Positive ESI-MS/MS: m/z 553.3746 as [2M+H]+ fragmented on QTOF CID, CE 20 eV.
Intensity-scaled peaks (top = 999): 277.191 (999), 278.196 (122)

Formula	C16H24N2O2
